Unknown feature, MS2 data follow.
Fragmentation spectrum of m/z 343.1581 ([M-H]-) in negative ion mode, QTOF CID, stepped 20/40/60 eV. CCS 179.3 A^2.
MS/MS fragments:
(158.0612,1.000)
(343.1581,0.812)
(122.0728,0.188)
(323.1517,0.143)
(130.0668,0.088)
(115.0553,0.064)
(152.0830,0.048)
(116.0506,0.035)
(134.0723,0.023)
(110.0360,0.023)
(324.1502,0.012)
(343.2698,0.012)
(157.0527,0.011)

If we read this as [M-H]-, the neutral should be 343.1581 + 1.0073 = 344.1654 Da.
Got 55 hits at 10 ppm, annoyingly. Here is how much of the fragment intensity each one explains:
C11H21FN10S -0.5 ppm, 99%
C18H21FN4O2 +1.5 ppm, 99%
C15H22F2N4O3 -1.8 ppm, 99%
C13H22ClFN8 +4.0 ppm, 99%
C11H18F2N10O +6.0 ppm, 99%
C11H21FN10S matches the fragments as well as C18H21FN4O2; still, the formula is C18H21FN4O2 (+1.5 ppm, RDBE 10).
Top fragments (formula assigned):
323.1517 C18H19N4O2-, loss of hydrogen fluoride (FH)
158.0612 C10H8NO-, loss of C8H12FN3O
152.0830 C7H10N3O-, loss of C11H10FNO
130.0668 C9H8N-, loss of C9H12FN3O2
122.0728 C6H8N3-, loss of C12H12FNO2
115.0553 C9H7-, loss of C9H13FN4O2
Q: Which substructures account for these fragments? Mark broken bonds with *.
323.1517 *c1ccccc1C1(C(=O)NCC2CCOC2c2nnc(C)[nH]2)CC1
158.0612 *NC(=O)C1(c2ccccc2*)CC1
152.0830 *C1CCOC1c1nnc(C)[nH]1
115.0553 *c1ccccc1C1(*)CC1
Output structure Cc1nnc(C2OCCC2CNC(=O)C2(c3ccccc3F)CC2)[nH]1, formula C18H21FN4O2.
Isomers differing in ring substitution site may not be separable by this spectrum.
